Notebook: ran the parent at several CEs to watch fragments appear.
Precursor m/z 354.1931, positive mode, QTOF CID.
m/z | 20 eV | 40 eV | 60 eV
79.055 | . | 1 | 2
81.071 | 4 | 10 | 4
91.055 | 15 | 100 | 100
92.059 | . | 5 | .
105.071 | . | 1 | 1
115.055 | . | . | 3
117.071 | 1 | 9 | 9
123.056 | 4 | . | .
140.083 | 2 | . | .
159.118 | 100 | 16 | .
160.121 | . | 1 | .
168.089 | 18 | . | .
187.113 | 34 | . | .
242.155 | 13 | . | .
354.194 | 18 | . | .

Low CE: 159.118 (C12H15+) most intense. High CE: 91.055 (C7H7+) most intense.
1. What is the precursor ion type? [M+H]+
2. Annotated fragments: 242.155 C16H20NO+; 187.113 C13H15O+; 168.089 C6H10N5O+; 159.118 C12H15+; 91.055 C7H7+
3. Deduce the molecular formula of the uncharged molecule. C19H23N5O2
4. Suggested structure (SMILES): NC(=O)c1cn(C2CN(C(=O)C3CCC(c4ccccc4)CC3)C2)nn1
5. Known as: 1-[1-(4-phenylcyclohexanecarbonyl)azetidin-3-yl]-1H-1,2,3-triazole-4-carboxamide
